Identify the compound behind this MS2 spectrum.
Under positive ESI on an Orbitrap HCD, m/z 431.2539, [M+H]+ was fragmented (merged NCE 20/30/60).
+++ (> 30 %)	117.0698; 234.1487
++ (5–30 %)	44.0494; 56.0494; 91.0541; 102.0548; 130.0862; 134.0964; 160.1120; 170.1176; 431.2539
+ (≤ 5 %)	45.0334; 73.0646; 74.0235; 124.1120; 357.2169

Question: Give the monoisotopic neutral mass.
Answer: 430.2468
Question: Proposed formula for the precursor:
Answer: C24H35N2O5+
Question: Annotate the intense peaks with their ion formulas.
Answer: 234.1487 C14H20NO2+; 170.1176 C9H16NO2+; 130.0862 C6H12NO2+; 117.0698 C9H9+; 91.0541 C7H7+
Question: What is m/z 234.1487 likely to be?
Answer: C14H20NO2+
Question: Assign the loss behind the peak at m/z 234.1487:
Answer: C10H15NO3
Question: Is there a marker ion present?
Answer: 91.0541 = benzyl/tropylium
Question: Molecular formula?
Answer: C24H34N2O5
Question: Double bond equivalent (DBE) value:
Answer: 9
Question: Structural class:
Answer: Carboxylic acids and derivatives / Amino acids, peptides, and analogues
Question: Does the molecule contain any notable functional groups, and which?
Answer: carboxylic acid, ester, amide, secondary amine, benzene ring, pyrrolidine
Question: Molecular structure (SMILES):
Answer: CCOC(=O)C(CCc1ccccc1)NC(C)C(=O)N1C(C(=O)O)CC2CCCCC21
Question: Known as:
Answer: trandolapril
